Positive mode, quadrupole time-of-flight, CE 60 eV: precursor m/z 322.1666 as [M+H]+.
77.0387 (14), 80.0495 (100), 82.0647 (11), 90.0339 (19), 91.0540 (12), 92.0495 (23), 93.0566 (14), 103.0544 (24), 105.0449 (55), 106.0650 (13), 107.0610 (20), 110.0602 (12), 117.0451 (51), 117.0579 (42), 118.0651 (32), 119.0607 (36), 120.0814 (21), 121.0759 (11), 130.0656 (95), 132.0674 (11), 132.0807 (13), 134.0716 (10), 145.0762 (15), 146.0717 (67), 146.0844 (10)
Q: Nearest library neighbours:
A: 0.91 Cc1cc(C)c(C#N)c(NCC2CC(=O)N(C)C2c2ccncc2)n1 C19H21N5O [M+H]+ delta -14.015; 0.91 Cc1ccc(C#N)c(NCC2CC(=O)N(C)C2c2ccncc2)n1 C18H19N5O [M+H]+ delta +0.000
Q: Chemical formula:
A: C18H19N5O
Q: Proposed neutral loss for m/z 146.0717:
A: C10H12N2O
Q: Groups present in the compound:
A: lactam; nitrile; pyridine
Q: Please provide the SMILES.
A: Cc1ccnc(NCC2CC(=O)N(C)C2c2ccncc2)c1C#N
